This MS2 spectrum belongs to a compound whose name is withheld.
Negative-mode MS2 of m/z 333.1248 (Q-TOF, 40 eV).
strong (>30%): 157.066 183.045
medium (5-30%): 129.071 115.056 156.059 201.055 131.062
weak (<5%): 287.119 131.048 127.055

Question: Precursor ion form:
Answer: [M-H]-
Question: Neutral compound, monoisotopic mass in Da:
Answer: 334.1317
Question: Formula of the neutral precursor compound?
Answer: C20H18N2O3
Question: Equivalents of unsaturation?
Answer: 13
Question: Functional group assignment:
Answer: carboxylic acid; amide; nitrile; benzene ring
Question: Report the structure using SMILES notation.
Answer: N#CCc1ccc(NC(=O)CC2(C(=O)O)Cc3ccccc3C2)cc1
